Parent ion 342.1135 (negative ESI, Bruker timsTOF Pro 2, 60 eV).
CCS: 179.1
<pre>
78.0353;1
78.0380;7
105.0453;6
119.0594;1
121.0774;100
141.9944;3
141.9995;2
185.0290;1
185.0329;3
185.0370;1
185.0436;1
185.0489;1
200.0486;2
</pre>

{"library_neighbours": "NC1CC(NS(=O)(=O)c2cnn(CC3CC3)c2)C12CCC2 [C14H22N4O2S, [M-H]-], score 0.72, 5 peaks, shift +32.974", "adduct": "[M-H]-", "candidate_formulas": "C20H19F2NS (+0.4 ppm), C14H21N3O5S (+1.7 ppm), C12H23F2N3O2S2 (+2.3 ppm), C15H14FN7O2 (+4.3 ppm); 66 CHNOPSFCl formulas within 10 ppm", "formula": "C14H21N3O5S", "rdbe": "6", "smiles": "COCC1(C(=O)O)CCCN1S(=O)(=O)c1ccc(N(C)C)nc1", "name": "1-{[6-(dimethylamino)pyridin-3-yl]sulfonyl}-2-(methoxymethyl)pyrrolidine-2-carboxylic acid"}
